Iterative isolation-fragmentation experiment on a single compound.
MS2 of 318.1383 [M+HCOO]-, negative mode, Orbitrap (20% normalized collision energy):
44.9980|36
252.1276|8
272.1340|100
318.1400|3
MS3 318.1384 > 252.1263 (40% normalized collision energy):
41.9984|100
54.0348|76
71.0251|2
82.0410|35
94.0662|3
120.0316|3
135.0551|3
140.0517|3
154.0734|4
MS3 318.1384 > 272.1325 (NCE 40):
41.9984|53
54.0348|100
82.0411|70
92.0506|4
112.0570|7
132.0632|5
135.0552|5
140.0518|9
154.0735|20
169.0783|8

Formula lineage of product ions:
C12H18F2N5O3- -(CH3FO2)-> C11H15FN5O-
C12H18F2N5O3- -(CH2O2)-> C11H16F2N5O-
1. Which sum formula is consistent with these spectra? C11H17F2N5O
2. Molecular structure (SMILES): Cn1nncc1CNC(=O)NC1CCC(F)(F)CC1
